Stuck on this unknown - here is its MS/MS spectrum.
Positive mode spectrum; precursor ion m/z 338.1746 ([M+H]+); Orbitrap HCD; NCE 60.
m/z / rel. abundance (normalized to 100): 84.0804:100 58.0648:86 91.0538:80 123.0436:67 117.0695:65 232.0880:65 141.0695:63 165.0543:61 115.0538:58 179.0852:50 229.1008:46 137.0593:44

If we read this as [M+H]+, the neutral should be 338.1746 - 1.0073 = 337.1673 Da.
Got 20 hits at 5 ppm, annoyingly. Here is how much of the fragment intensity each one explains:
C21H23NO3 -1.4 ppm, 94%
C15H24N5O2P +1.7 ppm, 86%
C14H20FN7O2 +3.2 ppm, 86%
C18H24FNO4 -4.8 ppm, 79%
Highest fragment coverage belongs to C21H23NO3, which deviates by -1.4 ppm and has RDBE 11.
Breaking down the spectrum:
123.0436 C7H7O2+, loss of C14H17NO
117.0695 C9H9+, loss of C12H15NO3
91.0538 C7H7+, loss of C14H17NO3; benzyl/tropylium
84.0804 C5H10N+, loss of C16H14O3
58.0648 C3H8N+, loss of C18H16O3; dimethyliminium
The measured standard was Olopatadine (C21H23NO3), SMILES CN(C)CCC=C1c2ccccc2COc2ccc(CC(=O)O)cc21.
Class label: Organoheterocyclic compounds > Benzoxepines > Dibenzoxepines
